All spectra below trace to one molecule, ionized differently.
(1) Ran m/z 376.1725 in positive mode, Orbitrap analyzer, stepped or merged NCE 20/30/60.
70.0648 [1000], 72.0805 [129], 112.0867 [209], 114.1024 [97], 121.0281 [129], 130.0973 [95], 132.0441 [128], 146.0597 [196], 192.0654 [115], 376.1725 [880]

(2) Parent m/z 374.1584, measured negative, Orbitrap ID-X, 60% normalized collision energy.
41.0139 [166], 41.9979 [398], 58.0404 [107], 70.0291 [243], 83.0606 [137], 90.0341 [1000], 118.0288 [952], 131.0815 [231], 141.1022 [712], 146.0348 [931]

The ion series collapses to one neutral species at 375.1652 from 376.1725 as [M+H]+, 375.1657 from 374.1584 as [M-H]-.
{"formula": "C16H21N7O4", "fragments": "from the [M-H]- precursor, 41.9979 CNO-, 41.0139 CHN2-", "smiles": "NC(N)=NCCCC(NC(=O)CCn1nnc2ccccc2c1=O)C(=O)O"}
